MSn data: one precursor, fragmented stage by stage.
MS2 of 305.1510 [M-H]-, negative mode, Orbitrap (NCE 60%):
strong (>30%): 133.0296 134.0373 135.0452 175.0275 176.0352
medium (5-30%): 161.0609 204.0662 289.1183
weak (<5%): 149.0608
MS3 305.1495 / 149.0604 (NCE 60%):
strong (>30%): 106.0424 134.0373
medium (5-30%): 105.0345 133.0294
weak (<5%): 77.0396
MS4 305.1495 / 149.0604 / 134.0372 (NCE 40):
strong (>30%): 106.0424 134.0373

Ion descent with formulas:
C16H21N2O4-, minus C7H12N2O2 gives C9H9O2-, minus CH3 gives C8H6O2-
{"formula": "C16H22N2O4", "smiles": "COc1cc(C=CC(=O)NCCCCNC(C)=O)ccc1O"}
